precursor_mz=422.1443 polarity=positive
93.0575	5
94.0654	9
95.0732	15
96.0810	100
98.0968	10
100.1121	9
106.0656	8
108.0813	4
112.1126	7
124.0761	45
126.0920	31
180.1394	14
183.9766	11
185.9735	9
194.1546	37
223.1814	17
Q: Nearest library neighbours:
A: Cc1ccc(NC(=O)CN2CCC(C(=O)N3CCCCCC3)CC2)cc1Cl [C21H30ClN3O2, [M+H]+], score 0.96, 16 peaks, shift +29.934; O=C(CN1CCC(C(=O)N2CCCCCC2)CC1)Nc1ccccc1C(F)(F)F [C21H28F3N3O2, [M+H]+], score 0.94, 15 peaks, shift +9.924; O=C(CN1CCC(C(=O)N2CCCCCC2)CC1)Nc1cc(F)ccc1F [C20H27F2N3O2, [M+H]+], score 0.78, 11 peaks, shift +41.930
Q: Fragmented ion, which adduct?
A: [M+H]+
Q: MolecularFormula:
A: C20H28BrN3O2
Q: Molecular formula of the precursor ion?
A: C20H29BrN3O2+
Q: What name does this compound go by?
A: 2-[4-(azepane-1-carbonyl)piperidin-1-yl]-N-(3-bromophenyl)acetamide
Q: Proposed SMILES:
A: O=C(CN1CCC(C(=O)N2CCCCCC2)CC1)Nc1cccc(Br)c1
Q: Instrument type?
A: Bruker timsTOF Pro 2
Q: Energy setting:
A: 60 eV
Q: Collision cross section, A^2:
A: 202.1
